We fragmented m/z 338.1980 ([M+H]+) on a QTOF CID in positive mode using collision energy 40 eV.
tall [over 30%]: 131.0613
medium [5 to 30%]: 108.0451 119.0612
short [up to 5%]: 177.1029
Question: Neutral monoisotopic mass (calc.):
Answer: 337.1903
Question: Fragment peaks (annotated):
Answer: 131.0613 C8H7N2+; 119.0612 C7H7N2+; 108.0451 C6H6NO+
Question: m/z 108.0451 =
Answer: C6H6NO+
Question: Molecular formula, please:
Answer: C19H23N5O
Question: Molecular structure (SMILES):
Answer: Cn1cccc1C(=O)NC1CCN(Cc2cnc3ccccn23)CC1
Question: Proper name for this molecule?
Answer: N-[1-({imidazo[1,2-a]pyridin-3-yl}methyl)piperidin-4-yl]-1-methyl-1H-pyrrole-2-carboxamide
